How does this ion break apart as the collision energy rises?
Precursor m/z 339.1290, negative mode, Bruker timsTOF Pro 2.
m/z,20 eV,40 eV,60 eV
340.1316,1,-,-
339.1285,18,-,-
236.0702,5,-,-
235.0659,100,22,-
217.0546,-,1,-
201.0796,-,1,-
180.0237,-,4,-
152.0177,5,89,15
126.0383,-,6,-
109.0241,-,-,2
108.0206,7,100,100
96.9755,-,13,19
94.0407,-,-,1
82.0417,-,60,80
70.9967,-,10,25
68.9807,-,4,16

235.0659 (C10H11N4OS-) dominates at low energy and 108.0206 (C4H2N3O-) at high energy.
ADDUCT: [M-H]-
FRAGMENTS: 235.0659 C10H11N4OS-, 152.0177 C7H6NOS-, 108.0206 C4H2N3O-, 82.0417 C3H4N3-, 68.9807 C3HS-
FORMULA: C18H20N4OS
SMILES: CCc1nc(CC(=O)Nc2ccnn2CCc2ccccc2)cs1
